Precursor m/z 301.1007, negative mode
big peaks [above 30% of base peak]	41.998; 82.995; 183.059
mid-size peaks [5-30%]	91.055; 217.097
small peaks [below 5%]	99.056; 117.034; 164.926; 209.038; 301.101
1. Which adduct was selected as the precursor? [M-H]-
2. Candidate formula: C16H18N2O2S
3. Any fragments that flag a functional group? 41.998 = cyanate
4. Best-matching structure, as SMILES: O=C(Cc1ccccc1)NCCCNC(=O)c1cccs1
5. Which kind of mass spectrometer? Orbitrap ID-X
6. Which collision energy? 30% (normalized)
